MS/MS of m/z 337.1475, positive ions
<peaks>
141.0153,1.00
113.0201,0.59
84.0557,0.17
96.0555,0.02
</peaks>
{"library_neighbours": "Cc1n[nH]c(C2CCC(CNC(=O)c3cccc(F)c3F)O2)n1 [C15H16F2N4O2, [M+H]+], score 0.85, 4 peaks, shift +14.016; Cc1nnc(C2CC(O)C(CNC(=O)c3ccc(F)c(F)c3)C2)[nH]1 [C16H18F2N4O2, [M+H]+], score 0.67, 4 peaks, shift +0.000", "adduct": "[M+H]+", "formula": "C16H18F2N4O2", "precursor_ion": "C16H19F2N4O2+", "fragments": "141.0153 C7H3F2O+; 113.0201 C6H3F2+; 84.0557 C3H6N3+", "groups": "amide; benzene ring; pyrazole; aryl fluoride", "smiles": "CC(C)(C)n1cc(NC(=O)CNC(=O)c2cc(F)cc(F)c2)cn1", "instrument": "Bruker timsTOF Pro 2", "collision_energy": "60 eV", "ccs": "187.1"}
